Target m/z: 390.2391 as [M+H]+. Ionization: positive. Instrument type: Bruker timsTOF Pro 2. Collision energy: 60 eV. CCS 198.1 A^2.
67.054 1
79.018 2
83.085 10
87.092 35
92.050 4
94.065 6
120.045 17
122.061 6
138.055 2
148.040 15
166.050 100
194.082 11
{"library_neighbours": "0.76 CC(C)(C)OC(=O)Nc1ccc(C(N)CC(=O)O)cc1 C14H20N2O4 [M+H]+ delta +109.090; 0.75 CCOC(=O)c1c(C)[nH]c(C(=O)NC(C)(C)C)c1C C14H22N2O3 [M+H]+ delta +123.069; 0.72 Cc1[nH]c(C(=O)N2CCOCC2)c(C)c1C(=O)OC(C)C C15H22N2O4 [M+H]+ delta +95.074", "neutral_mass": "389.2315", "formula": "C21H31N3O4", "precursor_ion": "C21H32N3O4+", "smiles": "CCOC(=O)c1c(C)[nH]c(C(=O)N2CCN(C(=O)CC3CCCC3)CC2)c1C"}
